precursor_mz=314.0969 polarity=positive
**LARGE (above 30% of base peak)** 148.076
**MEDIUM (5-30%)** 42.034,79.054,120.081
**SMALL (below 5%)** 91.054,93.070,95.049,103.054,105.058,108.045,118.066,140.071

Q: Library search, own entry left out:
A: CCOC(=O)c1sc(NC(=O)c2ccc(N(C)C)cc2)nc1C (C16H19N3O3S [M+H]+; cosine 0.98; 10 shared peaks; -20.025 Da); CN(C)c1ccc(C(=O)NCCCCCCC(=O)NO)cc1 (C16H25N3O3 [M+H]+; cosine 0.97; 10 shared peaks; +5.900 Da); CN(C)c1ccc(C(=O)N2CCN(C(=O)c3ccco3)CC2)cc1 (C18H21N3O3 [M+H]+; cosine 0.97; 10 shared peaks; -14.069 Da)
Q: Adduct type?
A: [M+H]+
Q: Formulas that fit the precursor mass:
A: C11H10F3N7O (-0.9 ppm), C15H20ClNO2S (-2.2 ppm), C16H15N3O2S (+3.6 ppm), C8H16F5N3O2S (+4.1 ppm); 25 CHNOPSFCl formulas within 5 ppm
Q: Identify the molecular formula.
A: C16H15N3O2S
Q: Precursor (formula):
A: C16H16N3O2S+
Q: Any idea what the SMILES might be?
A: CN(C)c1ccc(C(=O)Nc2cc(-c3cccs3)no2)cc1
Q: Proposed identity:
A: 4-(DIMETHYLAMINO)-N-[3-(THIOPHEN-2-YL)-1,2-OXAZOL-5-YL]BENZAMIDE
Q: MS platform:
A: Orbitrap ID-X
Q: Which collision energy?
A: NCE 60
